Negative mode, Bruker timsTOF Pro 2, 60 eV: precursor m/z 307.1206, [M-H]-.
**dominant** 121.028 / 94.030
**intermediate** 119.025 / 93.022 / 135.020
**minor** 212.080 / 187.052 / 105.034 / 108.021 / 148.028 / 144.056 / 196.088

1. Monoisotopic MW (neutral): 308.1273
2. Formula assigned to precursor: C17H15N4O2-
3. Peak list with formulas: 135.020 C6H3N2O2-; 119.025 C6H3N2O-; 108.021 C4H2N3O-; 94.030 C5H4NO-
4. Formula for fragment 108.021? C4H2N3O-
5. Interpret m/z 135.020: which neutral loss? C11H12N2
6. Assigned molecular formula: C17H16N4O2
7. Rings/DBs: 12
8. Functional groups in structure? amide; phenol; benzene ring; pyridine; pyrazole
9. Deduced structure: O=C(Nc1cc(CCc2ccccc2)n[nH]1)c1ccc(O)nc1
10. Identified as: 6-hydroxy-N-[3-(2-phenylethyl)-1H-pyrazol-5-yl]pyridine-3-carboxamide
